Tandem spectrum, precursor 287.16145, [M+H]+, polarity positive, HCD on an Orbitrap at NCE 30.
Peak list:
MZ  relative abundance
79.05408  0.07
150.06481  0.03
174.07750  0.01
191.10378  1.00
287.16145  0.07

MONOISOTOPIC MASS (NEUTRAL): 286.1542
Possible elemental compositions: C14H18N6O (-0.1 ppm), C9H18F4N6 (+4.4 ppm), C13H22F4O2 (-5.0 ppm); 9 CHNOPSFCl formulas within 5 ppm
Molecular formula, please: C14H18N6O
Chemical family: Nucleoside and nucleotide analogues / Cyclopentyl nucleosides
Tentative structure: Nc1nc(NC2CC2)c2ncn(C3C=CC(CO)C3)c2n1
Identity: abacavir
